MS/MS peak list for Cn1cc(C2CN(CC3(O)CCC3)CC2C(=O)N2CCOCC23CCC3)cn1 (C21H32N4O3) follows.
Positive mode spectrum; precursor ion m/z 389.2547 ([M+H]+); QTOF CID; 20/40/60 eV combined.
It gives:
95.0606; 0.21 (C5H7N2+) / 96.0811; 0.03 (C6H10N+) / 112.0762; 0.03 (C6H10NO+) / 121.0763; 0.07 (C7H9N2+) / 124.0866; 0.04 (C6H10N3+) / 128.1075; 0.04 (C7H14NO+) / 133.0764; 0.05 (C8H9N2+) / 136.0871; 0.04 (C7H10N3+) / 149.0709; 0.04 (C8H9N2O+) / 150.1026; 0.06 (C8H12N3+) / 178.0977; 0.05 (C9H12N3O+) / 188.1184; 0.11 (C11H14N3+) / 190.1341; 0.07 (C11H16N3+) / 216.1136; 0.12 (C12H14N3O+) / 234.1240; 0.07 (C12H16N3O2+) / 244.1449; 0.14 (C14H18N3O+) / 262.1554; 0.09 (C14H20N3O2+) / 343.2131; 0.05 (C19H27N4O2+) / 371.2446; 0.08 (C21H31N4O2+) / 389.2554; 1.00 (C21H33N4O3+)
CCS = 199.5
